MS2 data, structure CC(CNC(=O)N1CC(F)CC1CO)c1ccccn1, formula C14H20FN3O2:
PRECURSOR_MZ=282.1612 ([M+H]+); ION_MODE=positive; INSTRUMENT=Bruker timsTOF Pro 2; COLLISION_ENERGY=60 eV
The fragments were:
(65.039 24)
(77.039 28)
(78.035 155)
(79.042 39)
(80.050 55)
(82.030 41)
(82.066 39)
(91.055 33)
(92.050 711)
(102.072 35)
(104.050 28)
(106.066 263)
(118.066 94)
(120.081 999)
(163.087 22)
